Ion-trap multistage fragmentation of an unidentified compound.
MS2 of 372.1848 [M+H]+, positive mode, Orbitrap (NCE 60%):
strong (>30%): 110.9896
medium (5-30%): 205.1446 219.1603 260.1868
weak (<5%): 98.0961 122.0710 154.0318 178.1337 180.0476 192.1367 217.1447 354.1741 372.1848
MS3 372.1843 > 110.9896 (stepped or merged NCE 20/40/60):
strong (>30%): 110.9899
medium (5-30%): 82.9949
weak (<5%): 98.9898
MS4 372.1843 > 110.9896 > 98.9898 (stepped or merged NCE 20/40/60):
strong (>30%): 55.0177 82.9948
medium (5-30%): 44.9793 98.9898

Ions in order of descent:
C19H26N5OS+ -(C14H23N5)-> C5H3OS+ -(C)-> C4H3OS+
Q: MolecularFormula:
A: C19H25N5OS
Q: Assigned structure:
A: CC1CCN(c2ccc(N3CCN(C(=O)c4cccs4)CC3)nn2)CC1
